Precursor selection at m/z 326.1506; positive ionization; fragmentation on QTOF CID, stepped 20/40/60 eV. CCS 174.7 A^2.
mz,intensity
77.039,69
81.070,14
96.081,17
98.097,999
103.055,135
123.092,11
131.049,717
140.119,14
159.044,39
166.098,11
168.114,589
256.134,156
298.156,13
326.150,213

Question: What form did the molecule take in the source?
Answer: [M+H]+
Question: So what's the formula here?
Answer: C18H19N3O3
Question: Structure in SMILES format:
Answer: c1cccc2occ(CC(=O)N3CCCCCC3c3ncon3)c12
Question: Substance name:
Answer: 2-(1-benzofuran-3-yl)-1-[2-(1,2,4-oxadiazol-3-yl)azepan-1-yl]ethan-1-one
